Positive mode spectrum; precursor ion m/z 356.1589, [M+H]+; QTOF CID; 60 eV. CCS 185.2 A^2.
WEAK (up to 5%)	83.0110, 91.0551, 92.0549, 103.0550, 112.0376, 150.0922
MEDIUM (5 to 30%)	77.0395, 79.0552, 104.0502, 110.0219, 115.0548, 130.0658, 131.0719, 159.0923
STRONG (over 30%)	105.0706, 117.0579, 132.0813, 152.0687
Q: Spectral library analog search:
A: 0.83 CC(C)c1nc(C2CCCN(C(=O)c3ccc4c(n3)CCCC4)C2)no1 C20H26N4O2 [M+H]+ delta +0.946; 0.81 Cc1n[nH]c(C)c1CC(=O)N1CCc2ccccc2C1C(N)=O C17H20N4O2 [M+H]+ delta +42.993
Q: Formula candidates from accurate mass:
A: C17H20F3N3O2 (+2.4 ppm), C16H31Cl2NOS (+3.6 ppm), C12H18F5N7 (-7.8 ppm); 59 CHNOPSFCl formulas within 10 ppm
Q: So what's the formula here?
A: C17H20F3N3O2
Q: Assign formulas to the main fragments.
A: 152.0687 C6H9F3N+; 132.0813 C9H10N+; 117.0579 C5H8FNO+
Q: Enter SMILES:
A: O=C(NC1CCCN(CC(F)(F)F)C1=O)c1ccc2c(n1)CCCC2
